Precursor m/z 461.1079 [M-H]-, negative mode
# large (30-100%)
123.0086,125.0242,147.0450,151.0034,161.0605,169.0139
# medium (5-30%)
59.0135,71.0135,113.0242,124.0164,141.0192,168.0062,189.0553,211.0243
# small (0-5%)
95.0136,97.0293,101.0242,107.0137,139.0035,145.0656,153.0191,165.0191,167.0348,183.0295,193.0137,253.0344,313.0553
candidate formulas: C28H24Cl2O2 (-0.3 ppm), C22H22O11 (-2.2 ppm), C12H26ClF3N4O7S (-2.4 ppm), C21H21Cl2FN6O (+3.0 ppm); 187 CHNOPSFCl formulas within 5 ppm
formula: C22H22O11
fragments: 169.0139 C7H5O5-, 161.0605 C10H9O2-, 151.0034 C7H3O4-, 147.0450 C9H7O2-, 141.0192 C6H5O4-, 125.0242 C6H5O3-, 123.0086 C6H3O3-, 59.0135 C2H3O2-
class: Tannins
smiles: O=C(C=Cc1ccccc1)OCC1OC(OC(=O)c2cc(O)c(O)c(O)c2)C(O)C(O)C1O
name: 1-O-Galloyl-6-O-cinnamoylglucose
instrument: Orbitrap ID-X
collision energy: 45% (normalized)
